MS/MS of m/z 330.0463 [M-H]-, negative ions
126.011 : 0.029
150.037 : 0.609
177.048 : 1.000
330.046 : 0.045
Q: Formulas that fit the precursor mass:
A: C12H13NO10 (-1.1 ppm), C9H10F5N5OS (+2.9 ppm), C16H14ClN3OS (-3.1 ppm), C9H19ClN3O4PS (+4.0 ppm); 42 CHNOPSFCl formulas within 5 ppm
Q: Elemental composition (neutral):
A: C16H14ClN3OS
Q: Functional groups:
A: nitrile, urea, benzene ring, thiophene, aryl chloride
Q: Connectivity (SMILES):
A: N#Cc1c(NC(=O)Nc2cccc(Cl)c2)sc2c1CCCC2
Q: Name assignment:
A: 1-(3-chlorophenyl)-3-(3-cyano-4,5,6,7-tetrahydro-1-benzothiophen-2-yl)urea
Q: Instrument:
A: Orbitrap ID-X
Q: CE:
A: NCE 20/30/60 merged
